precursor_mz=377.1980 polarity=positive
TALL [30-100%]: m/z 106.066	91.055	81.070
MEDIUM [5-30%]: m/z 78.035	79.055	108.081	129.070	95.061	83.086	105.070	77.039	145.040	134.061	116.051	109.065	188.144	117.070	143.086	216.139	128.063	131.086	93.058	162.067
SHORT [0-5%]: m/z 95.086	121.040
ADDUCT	[M+H]+
FORMULA	C22H24N4O2
DIAGNOSTIC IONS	91.055 = benzyl/tropylium, 77.039 = phenyl
SMILES	O=C(Nc1cccc(CNc2cc(=O)n3ccccc3n2)c1)C1CCCCC1
INSTRUMENT	Bruker timsTOF Pro 2
COLLISION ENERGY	60 eV
CCS	190.9
